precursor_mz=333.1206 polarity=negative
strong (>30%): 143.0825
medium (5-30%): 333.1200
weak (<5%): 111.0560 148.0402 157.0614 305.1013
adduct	[M-H]-
candidate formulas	C15H18N4O5 (+0.5 ppm), C11H22F3N2O4P (+2.8 ppm), C11H24ClFN2O6 (-8.4 ppm), C18H20ClFN2O (+9.2 ppm); 67 CHNOPSFCl formulas within 10 ppm
formula	C15H18N4O5
fragments	143.0825 C6H11N2O2-
smiles	COCCN1CN(C(=O)Nc2cc(-c3ccoc3C)on2)CC1=O
instrument	Bruker timsTOF Pro 2
collision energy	stepped 20/40/60 eV
ccs	189.0
